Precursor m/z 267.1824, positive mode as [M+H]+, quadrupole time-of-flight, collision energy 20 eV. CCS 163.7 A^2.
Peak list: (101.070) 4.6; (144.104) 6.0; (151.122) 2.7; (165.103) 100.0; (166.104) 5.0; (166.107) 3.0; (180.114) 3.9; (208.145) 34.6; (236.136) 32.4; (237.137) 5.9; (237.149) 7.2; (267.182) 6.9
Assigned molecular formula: C13H22N4O2. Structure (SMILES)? CN(CC(=O)NC)C(=O)c1cc(C(C)C)nn1CC.
